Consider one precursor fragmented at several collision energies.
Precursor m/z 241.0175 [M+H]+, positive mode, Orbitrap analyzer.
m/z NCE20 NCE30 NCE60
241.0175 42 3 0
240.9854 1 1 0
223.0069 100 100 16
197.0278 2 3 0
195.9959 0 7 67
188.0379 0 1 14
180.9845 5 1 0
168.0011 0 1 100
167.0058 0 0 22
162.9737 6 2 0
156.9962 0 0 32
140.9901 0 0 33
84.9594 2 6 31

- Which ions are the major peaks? 223.0069 C10H5ClFN2O+, 188.0379 C10H5FN2O+
- Write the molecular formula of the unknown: C10H6ClFN2O2
- Identify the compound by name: 3-(3-chloro-4-fluorophenyl)-1H-pyrazole-4-carboxylic acid
- Give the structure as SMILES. O=C(O)c1cn[nH]c1-c1ccc(F)c(Cl)c1
